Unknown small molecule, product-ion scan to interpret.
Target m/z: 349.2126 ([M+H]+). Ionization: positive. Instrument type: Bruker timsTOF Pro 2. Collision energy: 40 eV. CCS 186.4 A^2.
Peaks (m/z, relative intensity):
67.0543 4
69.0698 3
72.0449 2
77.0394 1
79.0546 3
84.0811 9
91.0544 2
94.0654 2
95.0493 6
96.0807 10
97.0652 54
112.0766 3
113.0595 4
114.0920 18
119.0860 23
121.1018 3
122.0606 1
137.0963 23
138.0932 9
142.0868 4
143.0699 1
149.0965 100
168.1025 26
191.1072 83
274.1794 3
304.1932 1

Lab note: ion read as [M+H]+, so M = 349.2126 - 1.0073 = 348.2053 Da.
Accurate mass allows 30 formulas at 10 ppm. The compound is C19H28N2O4 (+1.2 ppm, 7 rings plus double bonds).
With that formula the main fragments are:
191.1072 C12H15O2+, loss of C7H14N2O2
168.1025 C9H14NO2+, loss of C10H15NO2
149.0965 C10H13O+, loss of C9H16N2O3
137.0963 C9H13O+, loss of C10H16N2O3
119.0860 C9H11+, loss of C10H18N2O4
114.0920 C6H12NO+, loss of C13H17NO3
97.0652 C6H9O+, loss of C13H20N2O3
96.0807 C6H10N+, loss of C13H19NO4
84.0811 C5H10N+, loss of C14H19NO4
These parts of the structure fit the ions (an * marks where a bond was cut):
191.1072 *C(=O)CCOc1cc(C)cc(C)c1C
168.1025 *CCC(=O)NCC1(*)CCOCC1
149.0965 *COc1cc(C)cc(C)c1C
137.0963 *Oc1cc(C)cc(C)c1C
The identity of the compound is Cc1cc(C)c(C)c(OCCC(=O)NCC2(C(N)=O)CCOCC2)c1, formula C19H28N2O4.
